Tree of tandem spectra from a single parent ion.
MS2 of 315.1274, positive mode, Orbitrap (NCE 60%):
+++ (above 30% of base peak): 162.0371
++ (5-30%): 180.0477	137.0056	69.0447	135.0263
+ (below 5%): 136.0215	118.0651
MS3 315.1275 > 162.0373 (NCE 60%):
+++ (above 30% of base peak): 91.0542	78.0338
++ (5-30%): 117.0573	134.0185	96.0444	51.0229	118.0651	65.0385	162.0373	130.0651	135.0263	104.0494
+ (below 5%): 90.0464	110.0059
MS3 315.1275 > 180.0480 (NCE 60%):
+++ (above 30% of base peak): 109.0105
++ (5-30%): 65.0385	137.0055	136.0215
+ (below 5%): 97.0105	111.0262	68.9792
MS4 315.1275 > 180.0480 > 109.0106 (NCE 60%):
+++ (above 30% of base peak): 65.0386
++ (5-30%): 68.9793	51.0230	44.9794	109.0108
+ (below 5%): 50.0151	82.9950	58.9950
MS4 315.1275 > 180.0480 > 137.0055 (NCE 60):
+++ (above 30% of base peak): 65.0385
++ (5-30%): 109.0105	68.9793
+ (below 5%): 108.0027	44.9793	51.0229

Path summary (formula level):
C16H19N4OS+ -(C7H11N3O)-> C9H8NS+
C16H19N4OS+ -(C7H9N3)-> C9H10NOS+ -(C3H5NO)-> C6H5S+
C16H19N4OS+ -(C7H9N3)-> C9H10NOS+ -(C2H5N)-> C7H5OS+
adduct	[M+H]+
formula	C16H18N4OS
smiles	O=C(CC(c1ccsc1)n1cccc1)NCCn1ccnc1
name	EiM08-39310
